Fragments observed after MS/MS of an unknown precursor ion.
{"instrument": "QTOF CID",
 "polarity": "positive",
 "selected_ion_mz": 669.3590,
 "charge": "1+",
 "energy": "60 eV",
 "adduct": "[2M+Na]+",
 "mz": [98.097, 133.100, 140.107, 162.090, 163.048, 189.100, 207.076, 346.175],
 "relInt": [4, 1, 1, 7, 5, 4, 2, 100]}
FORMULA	C16H25N3O4
RDBE	6
SMILES	COC1(c2nc(C3(NC(C)=O)CCCCC3)no2)CCOCC1
NAME	N-{1-[5-(4-methoxyoxan-4-yl)-1,2,4-oxadiazol-3-yl]cyclohexyl}acetamide
